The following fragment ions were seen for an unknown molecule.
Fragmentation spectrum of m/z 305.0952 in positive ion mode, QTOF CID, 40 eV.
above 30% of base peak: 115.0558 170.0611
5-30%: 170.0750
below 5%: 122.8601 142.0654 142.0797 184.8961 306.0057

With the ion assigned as [M+H]+, the free molecule has mass 305.0952 - 1.0073 = 304.0879.
60 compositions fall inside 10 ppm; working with C15H16N2O3S (-0.8 ppm; RDBE 9).
Peak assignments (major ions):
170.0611 C11H8NO+, loss of C4H9NO2S
142.0654 C10H8N+, loss of C5H9NO3S
Substructure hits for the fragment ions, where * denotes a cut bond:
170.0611 *C(=O)c1c[nH]cc1-c1ccccc1
142.0654 *c1c[nH]cc1-c1ccccc1
Identified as O=C(NC1CCS(=O)(=O)C1)c1c[nH]cc1-c1ccccc1 (molecular formula C15H16N2O3S).
Why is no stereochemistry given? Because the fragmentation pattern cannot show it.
